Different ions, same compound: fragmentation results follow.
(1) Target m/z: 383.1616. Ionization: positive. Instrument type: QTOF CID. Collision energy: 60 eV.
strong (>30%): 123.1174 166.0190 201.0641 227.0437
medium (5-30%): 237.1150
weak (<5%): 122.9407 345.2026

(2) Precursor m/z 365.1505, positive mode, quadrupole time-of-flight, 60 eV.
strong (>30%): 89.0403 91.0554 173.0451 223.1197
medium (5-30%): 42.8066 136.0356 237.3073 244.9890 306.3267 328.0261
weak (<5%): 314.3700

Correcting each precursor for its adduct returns 382.1543 from 383.1616 as [M+H]+, 382.1538 from 365.1505 as [M+H-H2O]+.
- Molecular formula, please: C21H22N2O5
- Proposed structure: COc1ccc(CNC(=O)C2CCN(c3ccc(C)cc3)C2=O)cc1C(=O)O
